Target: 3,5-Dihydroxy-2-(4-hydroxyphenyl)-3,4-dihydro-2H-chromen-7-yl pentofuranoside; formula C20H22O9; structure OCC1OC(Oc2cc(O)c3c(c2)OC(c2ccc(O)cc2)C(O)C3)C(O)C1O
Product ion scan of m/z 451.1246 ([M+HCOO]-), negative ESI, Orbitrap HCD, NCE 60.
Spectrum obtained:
MZ|I|label
93.034|0.19|C6H5O-
95.050|0.20|C6H7O-
97.029|1.00|C5H5O2-
123.045|0.21|C7H7O2-
133.029|0.17|C8H5O2-
135.045|0.20|C8H7O2-
137.024|0.67|C7H5O3-
139.040|0.17|C7H7O3-
187.076|0.31|C12H11O2-
189.055|0.35|C11H9O3-
205.086|0.41|C12H13O3-
273.076|0.19|C15H13O5-
